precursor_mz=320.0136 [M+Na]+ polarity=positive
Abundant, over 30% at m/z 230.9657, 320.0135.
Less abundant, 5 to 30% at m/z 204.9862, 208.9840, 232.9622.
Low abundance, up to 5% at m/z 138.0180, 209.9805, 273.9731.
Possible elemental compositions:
C11H11N3O3S2 (+0.7 ppm), C7H7F3N5O3P (+1.7 ppm), C11H9ClFN5S (-2.5 ppm), C10H7F4NO5 (-5.6 ppm), C13H9F2NO3S (-9.2 ppm); 60 CHNOPSFCl formulas within 10 ppm
Proposed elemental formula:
C11H11N3O3S2
What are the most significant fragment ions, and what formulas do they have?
230.9657 C8H4N2NaOS2+; 208.9840 C8H5N2OS2+; 204.9862 C7H6N2NaS2+
Canonical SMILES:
CCOC(=O)NC(=O)CSc1ncnc2ccsc12
Instrument:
Bruker timsTOF Pro 2
Collision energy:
20 eV
CCS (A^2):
177.1
